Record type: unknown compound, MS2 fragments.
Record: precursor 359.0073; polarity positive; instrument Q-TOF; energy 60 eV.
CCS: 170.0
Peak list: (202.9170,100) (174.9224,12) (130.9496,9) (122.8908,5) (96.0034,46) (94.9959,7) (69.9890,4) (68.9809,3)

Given [M+H]+, one obtains M = 359.0073 - 1.0073 = 358.0000 Da.
Elemental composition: C13H15BrN2O3S, +3.8 ppm, RDBE 7.
Fragments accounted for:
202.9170 C6H4BrOS+, loss of C7H12N2O2
174.9224 C5H4BrS+, loss of C8H12N2O3
96.0034 C5H4S+, loss of C8H12BrN2O3
94.9959 C5H3S+, loss of C8H13BrN2O3
Bond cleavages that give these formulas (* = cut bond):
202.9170 *C(=O)c1scc(C)c1Br
174.9224 *c1scc(C)c1Br
96.0034 *c1scc(C)c1*
94.9959 *c1scc(C)c1*
These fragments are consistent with 3-bromo-N-[2,5-dioxo-1-(propan-2-yl)pyrrolidin-3-yl]-4-methylthiophene-2-carboxamide, C13H15BrN2O3S (Cc1csc(C(=O)NC2CC(=O)N(C(C)C)C2=O)c1Br).
